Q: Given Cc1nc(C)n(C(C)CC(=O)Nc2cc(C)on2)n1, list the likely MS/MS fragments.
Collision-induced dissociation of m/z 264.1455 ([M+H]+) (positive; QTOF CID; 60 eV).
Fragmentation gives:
125.0346 33 C5H5N2O2+
99.0682 22
99.0554 146 C4H7N2O+
98.0716 999 C4H8N3+
72.0441 31
69.9924 100
69.0445 26 C3H5N2+
69.0334 53 C4H5O+
69.0084 46
